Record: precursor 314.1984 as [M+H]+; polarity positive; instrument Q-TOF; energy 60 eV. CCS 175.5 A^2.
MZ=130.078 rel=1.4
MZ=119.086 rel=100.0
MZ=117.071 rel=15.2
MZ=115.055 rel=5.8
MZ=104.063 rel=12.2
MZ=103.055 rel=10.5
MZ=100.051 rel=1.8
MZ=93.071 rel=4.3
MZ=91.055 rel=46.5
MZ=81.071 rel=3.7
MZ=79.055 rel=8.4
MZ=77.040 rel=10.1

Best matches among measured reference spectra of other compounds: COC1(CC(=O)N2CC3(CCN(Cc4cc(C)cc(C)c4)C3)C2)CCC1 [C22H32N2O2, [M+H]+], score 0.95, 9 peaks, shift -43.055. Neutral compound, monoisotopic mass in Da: 313.1903. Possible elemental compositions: C9H25ClFN9 (+1.8 ppm), C15H28N3O2P (-2.5 ppm), C17H23N5O (+2.8 ppm), C12H23F4N5 (+6.9 ppm), C16H27NO5 (+7.0 ppm); 16 CHNOPSFCl formulas within 10 ppm. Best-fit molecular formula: C17H23N5O. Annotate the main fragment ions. 119.086 C9H11+; 117.071 C9H9+; 115.055 C9H7+; 104.063 C8H8+; 103.055 C8H7+; 91.055 C7H7+; 79.055 C6H7+; 77.040 C6H5+. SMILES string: Cc1ccc(C2(CNC(=O)Cn3cnnn3)CCCC2)c(C)c1.
